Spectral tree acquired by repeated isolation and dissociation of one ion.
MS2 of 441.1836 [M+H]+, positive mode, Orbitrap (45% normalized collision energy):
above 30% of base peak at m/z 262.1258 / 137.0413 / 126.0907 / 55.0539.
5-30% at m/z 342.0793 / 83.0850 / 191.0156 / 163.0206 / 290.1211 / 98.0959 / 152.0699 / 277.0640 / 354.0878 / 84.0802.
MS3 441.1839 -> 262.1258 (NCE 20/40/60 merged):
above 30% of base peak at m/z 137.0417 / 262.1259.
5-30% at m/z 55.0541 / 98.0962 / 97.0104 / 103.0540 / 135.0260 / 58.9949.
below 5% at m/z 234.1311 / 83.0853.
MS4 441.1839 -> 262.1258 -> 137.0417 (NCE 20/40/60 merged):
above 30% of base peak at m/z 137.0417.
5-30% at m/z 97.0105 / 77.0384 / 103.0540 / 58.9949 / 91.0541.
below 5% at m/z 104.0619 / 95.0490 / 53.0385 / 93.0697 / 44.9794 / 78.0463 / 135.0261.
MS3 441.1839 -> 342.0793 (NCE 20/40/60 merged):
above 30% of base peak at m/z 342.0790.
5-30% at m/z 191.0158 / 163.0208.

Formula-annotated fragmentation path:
C24H29N2O4S+ -(C9H9NO3)-> C15H20NOS+ -(C7H11NO)-> C8H9S+
C24H29N2O4S+ -(C6H13N)-> C18H16NO4S+
formula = C24H28N2O4S
smiles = CC1CCN(C(=O)c2cc3c(s2)CCC(C(=O)Nc2ccc4c(c2)OCCO4)C3)CC1
